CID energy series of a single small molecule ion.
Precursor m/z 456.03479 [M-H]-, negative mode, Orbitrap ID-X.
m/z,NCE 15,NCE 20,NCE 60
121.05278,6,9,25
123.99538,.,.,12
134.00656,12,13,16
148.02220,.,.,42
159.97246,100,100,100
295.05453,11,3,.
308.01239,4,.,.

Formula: C22H17Cl2N3O2S
Smiles: Cc1cc(OCc2nc3ccccc3s2)ccc1NC(=O)Nc1ccc(Cl)c(Cl)c1
Name: diflapolin
